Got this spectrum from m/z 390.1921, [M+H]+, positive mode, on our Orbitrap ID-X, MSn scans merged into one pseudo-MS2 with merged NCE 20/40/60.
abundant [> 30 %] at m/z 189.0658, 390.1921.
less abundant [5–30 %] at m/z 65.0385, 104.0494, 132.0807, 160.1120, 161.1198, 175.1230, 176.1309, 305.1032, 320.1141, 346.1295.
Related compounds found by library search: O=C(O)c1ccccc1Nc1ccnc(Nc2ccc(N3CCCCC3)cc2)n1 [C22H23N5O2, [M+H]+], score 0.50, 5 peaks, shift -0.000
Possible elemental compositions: C14H24F5N5O2 (-0.5 ppm), C22H23N5O2 (-0.9 ppm), C12H29FN5O6P (+2.2 ppm); 38 CHNOPSFCl formulas within 5 ppm
Chemical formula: C22H23N5O2
Identify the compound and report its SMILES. O=C(O)c1cccc(Nc2ccnc(Nc3ccc(N4CCCCC4)cc3)n2)c1
